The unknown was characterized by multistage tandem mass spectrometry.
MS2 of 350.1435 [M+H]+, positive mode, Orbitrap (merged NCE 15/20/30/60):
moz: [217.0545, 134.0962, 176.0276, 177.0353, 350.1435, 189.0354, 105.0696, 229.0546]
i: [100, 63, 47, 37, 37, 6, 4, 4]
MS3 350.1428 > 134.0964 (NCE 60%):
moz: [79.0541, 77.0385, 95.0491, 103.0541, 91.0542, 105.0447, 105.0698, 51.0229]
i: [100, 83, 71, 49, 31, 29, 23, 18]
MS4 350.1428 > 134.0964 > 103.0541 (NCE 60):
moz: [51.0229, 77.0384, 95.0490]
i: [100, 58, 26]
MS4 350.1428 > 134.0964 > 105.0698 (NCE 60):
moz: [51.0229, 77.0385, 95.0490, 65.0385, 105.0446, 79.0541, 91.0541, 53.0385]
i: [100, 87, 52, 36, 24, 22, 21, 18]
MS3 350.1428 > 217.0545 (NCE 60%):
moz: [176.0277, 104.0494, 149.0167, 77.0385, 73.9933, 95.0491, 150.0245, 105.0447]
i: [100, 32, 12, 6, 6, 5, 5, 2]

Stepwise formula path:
C19H20N5S+ -(C10H8N4S)-> C9H12N+ -(CH5N)-> C8H7+
C19H20N5S+ -(C10H8N4S)-> C9H12N+ -(CH3N)-> C8H9+
C19H20N5S+ -(C9H11N)-> C10H9N4S+
1. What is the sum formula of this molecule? C19H19N5S
2. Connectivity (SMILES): Cc1ccc(NCc2nnc(SCC#N)n2-c2ccccc2)c(C)c1
